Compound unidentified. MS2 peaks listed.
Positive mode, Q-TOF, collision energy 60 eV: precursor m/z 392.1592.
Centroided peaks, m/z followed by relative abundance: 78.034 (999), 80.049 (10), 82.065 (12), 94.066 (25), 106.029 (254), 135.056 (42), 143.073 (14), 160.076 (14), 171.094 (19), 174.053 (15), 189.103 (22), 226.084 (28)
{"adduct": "[M+H]+", "formula": "C20H20F3N3O2", "smiles": "O=C(Nc1ccc(CC(F)(F)F)cc1)C1CCN(C(=O)c2ccccn2)CC1"}
